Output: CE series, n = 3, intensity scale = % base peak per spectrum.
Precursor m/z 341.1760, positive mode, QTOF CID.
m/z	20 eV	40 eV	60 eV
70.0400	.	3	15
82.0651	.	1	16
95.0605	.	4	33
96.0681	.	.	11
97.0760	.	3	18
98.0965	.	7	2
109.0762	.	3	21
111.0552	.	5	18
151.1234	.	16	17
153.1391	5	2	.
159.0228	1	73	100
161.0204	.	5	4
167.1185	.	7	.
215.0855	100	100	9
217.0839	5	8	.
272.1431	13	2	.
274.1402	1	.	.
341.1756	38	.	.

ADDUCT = [M+H]+
FRAGMENTS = 272.1431 C12H22N3O2S+; 215.0855 C9H15N2O2S+; 151.1234 C9H15N2+; 109.0762 C6H9N2+; 97.0760 C5H9N2+; 96.0681 C5H8N2+; 95.0605 C5H7N2+; 70.0400 C2H4N3+
FORMULA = C14H24N6O2S
SMILES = C(C(C)NS(=O)(=O)c1c(C)nn(CC(C)C)c1C)n1cncn1
